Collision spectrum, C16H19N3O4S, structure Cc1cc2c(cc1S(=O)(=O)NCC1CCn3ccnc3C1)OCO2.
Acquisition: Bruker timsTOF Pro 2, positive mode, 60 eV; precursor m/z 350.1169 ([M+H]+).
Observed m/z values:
mass_to_charge <- c(77.039, 81.046, 83.062, 105.035, 106.054, 107.061, 119.061, 121.076, 135.045, 135.092, 151.040)
i <- c(7, 6, 4, 7, 5, 7, 7, 100, 25, 3, 16)
ion <- c("C6H5+", "C4H5N2+", "C4H7N2+", "C7H5O+", "C6H6N2+", "C6H7N2+", "C7H7N2+", "C7H9N2+", "C8H7O2+", "C8H11N2+", NA)
Collision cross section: 240.9
